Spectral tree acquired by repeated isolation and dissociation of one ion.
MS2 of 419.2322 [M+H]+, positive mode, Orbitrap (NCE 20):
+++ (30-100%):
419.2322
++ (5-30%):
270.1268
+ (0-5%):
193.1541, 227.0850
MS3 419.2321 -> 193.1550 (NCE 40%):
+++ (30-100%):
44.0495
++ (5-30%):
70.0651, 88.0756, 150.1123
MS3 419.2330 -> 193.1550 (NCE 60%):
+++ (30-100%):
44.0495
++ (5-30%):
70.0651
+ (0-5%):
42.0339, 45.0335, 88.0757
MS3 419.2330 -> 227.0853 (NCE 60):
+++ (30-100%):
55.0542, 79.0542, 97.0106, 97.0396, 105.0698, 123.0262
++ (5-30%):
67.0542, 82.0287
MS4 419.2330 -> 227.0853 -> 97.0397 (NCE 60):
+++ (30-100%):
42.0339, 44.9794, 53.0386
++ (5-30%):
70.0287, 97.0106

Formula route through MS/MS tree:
C18H35N4O5S+ -(C10H14N2O2S)-> C8H21N2O3+
C18H35N4O5S+ -(C10H14N2O2S)-> C8H21N2O3+
Formula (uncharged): C18H34N4O5S. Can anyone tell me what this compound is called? Biotin-PEG3-Amine. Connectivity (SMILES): NCCOCCOCCOCCNC(=O)CCCCC1SCC2NC(=O)NC21.
